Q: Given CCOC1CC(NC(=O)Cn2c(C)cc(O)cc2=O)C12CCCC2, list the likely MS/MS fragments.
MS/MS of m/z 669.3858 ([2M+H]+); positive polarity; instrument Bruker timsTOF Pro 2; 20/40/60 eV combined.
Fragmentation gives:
MZ|Rel. Int. %
138.056|6
166.051|100
170.154|6
335.196|47
